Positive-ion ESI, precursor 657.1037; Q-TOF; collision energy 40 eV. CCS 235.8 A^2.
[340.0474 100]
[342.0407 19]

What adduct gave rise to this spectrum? [2M+Na]+
Formula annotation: C15H12ClN3O3
The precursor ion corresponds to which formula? C30H24Cl2N6NaO6+
